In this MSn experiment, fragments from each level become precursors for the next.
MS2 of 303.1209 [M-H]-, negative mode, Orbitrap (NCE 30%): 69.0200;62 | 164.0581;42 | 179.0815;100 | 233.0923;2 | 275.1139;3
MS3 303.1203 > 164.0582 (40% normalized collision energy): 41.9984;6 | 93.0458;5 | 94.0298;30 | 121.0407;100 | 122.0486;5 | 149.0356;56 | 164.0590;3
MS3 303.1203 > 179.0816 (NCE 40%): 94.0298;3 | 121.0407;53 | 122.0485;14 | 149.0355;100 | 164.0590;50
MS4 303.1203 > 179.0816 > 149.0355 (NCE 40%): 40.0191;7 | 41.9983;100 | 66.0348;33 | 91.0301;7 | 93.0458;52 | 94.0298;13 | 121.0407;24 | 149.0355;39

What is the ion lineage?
C13H15N6O3- -(C4H4N4O)-> C9H11N2O2- -(C2H6)-> C7H5N2O2-
formula: C13H16N6O3
smiles: COc1ccc(NC(C)=O)cc1NC(=O)CCn1cnnn1
